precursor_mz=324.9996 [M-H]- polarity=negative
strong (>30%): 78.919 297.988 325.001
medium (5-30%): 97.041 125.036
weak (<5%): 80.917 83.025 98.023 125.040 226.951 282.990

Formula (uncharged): C13H12BrFN2O2
Q: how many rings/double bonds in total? 8
Candidate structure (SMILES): Cc1oncc1NC(=O)CCc1cc(F)ccc1Br
Which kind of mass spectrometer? Bruker timsTOF Pro 2
CE: 20/40/60 eV combined
CCS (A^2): 162.3
